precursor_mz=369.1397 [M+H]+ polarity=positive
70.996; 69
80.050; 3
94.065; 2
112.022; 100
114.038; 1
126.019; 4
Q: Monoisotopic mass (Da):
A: 368.1318
Q: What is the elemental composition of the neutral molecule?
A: C16H21FN4O3S
Q: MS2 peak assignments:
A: 126.019 C5H4NO3+, 112.022 C5H6NS+
Q: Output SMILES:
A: COc1cc(C(=O)N(C)CC2CC(F)CN2Cc2csc(C)n2)on1
Q: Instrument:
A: Bruker timsTOF Pro 2
Q: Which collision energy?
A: 60 eV
Q: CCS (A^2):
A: 182.0
